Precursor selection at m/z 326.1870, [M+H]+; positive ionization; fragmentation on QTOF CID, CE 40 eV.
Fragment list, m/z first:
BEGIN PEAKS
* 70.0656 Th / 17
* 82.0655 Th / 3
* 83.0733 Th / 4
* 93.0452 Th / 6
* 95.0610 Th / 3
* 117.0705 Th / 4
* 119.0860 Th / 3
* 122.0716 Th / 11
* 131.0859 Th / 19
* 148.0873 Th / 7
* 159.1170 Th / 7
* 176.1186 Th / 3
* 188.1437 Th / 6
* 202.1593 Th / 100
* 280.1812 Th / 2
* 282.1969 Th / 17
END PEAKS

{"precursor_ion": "C19H24N3O2+", "fragments": "282.1969 C18H24N3+, 202.1593 C14H20N+, 188.1437 C13H18N+, 159.1170 C12H15+, 148.0873 C8H10N3+, 131.0859 C10H11+, 122.0716 C6H8N3+, 70.0656 C4H8N+", "formula": "C19H23N3O2", "rdbe": "10", "groups": "carboxylic acid; tertiary amine; benzene ring; piperidine", "smiles": "c1(CC)ccc(C2CCN(Cc3cnc(C(=O)O)cn3)CC2)cc1"}
